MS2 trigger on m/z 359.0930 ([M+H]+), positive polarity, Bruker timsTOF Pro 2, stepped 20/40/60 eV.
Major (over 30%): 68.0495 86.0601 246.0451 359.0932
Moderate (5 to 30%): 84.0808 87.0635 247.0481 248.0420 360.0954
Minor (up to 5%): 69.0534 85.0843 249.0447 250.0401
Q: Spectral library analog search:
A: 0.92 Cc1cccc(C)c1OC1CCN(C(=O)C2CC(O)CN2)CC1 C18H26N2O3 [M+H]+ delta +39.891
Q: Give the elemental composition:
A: C16H20Cl2N2O3
Q: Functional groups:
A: amide; alcohol; secondary amine; benzene ring; piperidine; pyrrolidine; aryl chloride
Q: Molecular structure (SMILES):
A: C1C(O)CNC1C(=O)N1CCCC(Oc2ccc(Cl)c(Cl)c2)C1
